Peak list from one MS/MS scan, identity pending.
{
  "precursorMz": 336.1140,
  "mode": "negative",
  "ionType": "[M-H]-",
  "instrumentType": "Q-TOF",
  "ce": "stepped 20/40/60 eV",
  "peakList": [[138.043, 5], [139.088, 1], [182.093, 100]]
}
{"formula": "C14H19N5O3S", "smiles": "Cc1nc(NC(=O)N2CCC3(CC2)NC(=O)N(C)C3=O)sc1C", "name": "N-(4,5-dimethyl-1,3-thiazol-2-yl)-3-methyl-2,4-dioxo-1,3,8-triazaspiro[4.5]decane-8-carboxamide"}
